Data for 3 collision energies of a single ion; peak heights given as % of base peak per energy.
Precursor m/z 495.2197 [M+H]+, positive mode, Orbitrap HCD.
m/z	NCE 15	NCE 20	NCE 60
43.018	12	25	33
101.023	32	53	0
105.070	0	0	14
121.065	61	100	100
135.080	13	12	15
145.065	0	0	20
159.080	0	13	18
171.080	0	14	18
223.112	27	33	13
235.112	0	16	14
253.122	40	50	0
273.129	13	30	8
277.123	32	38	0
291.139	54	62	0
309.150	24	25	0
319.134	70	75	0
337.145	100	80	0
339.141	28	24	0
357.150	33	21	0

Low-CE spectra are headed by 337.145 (C18H22FO5+); high-CE spectra are headed by 121.065 (C8H9O+).
FRAGMENTS: 357.150 C21H22FO4+, 339.141 C18H21F2O4+, 337.145 C18H22FO5+, 319.134 C18H20FO4+, 309.150 C17H22FO4+, 291.139 C17H20FO3+, 277.123 C16H18FO3+, 273.129 C17H18FO2+
FORMULA: C26H32F2O7
SMILES: CC(=O)OCC(=O)C12OC(C)(C)OC1CC1C3CC(F)C4=CC(=O)C=CC4(C)C3(F)C(O)CC12C
NAME: fluocinonide
